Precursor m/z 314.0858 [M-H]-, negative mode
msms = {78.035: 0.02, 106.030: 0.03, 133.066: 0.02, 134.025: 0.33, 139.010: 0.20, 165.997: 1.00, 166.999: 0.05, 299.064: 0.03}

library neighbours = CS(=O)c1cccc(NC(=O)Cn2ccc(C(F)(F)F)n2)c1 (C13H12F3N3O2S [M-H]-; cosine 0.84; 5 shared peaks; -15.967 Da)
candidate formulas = C17H17NO3S (+0.5 ppm), C7H13ClF3N9 (-1.2 ppm), C15H19F2NS2 (+1.2 ppm), C18H10FN5 (+3.3 ppm), C11H17ClF3N3O2 (-9.7 ppm); 49 CHNOPSFCl formulas within 10 ppm
formula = C17H17NO3S
smiles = CS(=O)c1ccc(NC(=O)C2CCOc3ccccc32)cc1
name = N-(4-methanesulfinylphenyl)-3,4-dihydro-2H-1-benzopyran-4-carboxamide
instrument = Bruker timsTOF Pro 2
collision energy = 40 eV
ccs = 178.9
